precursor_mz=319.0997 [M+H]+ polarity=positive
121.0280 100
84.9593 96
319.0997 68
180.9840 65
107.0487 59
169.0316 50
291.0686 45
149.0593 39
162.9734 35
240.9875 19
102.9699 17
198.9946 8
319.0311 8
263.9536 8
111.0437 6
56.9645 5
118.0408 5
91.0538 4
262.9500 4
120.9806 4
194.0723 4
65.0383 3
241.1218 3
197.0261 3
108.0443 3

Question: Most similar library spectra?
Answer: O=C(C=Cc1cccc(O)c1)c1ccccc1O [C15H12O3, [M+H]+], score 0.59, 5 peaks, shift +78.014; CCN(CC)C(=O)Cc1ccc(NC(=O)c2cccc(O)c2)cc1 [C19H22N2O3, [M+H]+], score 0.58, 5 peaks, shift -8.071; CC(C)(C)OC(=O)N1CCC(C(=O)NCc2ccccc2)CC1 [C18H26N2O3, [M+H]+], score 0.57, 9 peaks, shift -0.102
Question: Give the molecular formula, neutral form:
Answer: C17H18O4S
Question: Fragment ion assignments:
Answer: 291.0686 C15H15O4S+; 169.0316 C8H9O2S+; 149.0593 C9H9O2+; 121.0280 C7H5O2+; 107.0487 C7H7O+
Question: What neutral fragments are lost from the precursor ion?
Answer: C2H4 (ethylene) to 291.0686
Question: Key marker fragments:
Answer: 91.0538 = benzyl/tropylium
Question: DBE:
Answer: 9
Question: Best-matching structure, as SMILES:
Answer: CCOc1ccc(C(=O)Cc2ccc(S(C)(=O)=O)cc2)cc1
Question: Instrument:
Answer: Orbitrap ID-X
Question: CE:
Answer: stepped or merged NCE 20/30/60
